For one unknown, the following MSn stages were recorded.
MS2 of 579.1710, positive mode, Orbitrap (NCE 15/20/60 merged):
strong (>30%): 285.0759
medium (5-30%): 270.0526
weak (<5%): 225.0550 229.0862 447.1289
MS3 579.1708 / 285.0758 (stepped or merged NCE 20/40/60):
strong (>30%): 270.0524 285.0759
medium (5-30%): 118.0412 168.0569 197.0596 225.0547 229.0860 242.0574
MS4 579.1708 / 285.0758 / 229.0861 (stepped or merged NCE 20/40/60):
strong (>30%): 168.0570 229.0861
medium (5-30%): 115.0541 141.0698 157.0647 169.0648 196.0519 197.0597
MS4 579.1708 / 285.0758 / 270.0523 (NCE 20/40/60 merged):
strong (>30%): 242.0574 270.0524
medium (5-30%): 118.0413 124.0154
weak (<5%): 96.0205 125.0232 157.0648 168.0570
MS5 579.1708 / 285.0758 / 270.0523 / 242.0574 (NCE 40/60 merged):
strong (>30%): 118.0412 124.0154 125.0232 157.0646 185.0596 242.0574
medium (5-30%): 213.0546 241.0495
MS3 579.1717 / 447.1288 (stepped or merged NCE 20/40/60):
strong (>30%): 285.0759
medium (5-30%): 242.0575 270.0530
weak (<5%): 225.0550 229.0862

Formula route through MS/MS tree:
C27H31O14+, minus C11H18O9 gives C16H13O5+, minus C2O2 gives C14H13O3+
C27H31O14+, minus C11H18O9 gives C16H13O5+, minus CH3 gives C15H10O5+, minus CO gives C14H10O4+
C27H31O14+, minus C5H8O4 gives C22H23O10+
1. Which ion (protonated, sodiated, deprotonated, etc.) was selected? [M+H]+
2. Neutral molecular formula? C27H30O14
3. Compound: 6''-O-xylosyl-glycitin
4. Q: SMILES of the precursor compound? COc1cc2c(=O)c(-c3ccc(O)cc3)coc2cc1OC1OC(COC2OCC(O)C(O)C2O)C(O)C(O)C1O
